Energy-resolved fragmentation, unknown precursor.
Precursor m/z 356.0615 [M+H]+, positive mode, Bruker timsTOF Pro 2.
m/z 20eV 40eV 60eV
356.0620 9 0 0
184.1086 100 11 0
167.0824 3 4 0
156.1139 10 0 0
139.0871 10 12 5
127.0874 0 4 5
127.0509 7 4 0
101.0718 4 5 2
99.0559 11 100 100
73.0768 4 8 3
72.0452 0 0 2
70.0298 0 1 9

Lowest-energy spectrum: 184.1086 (C8H14N3O2+) on top. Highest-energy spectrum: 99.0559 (C4H7N2O+) on top.
Formula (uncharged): C14H18BrN3O3. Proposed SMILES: CC(CNC(=O)N1CCNC(=O)C1)Oc1ccccc1Br.
